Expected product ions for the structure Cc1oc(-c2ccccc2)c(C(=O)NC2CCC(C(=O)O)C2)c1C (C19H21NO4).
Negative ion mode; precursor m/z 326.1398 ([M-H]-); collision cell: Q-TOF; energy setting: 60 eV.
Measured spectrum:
- tall [above 30% of base peak]: 129.0705; 171.0815
- medium [5-30%]: 127.0547; 141.0345
- short [below 5%]: 153.0696
Collision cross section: 185.8
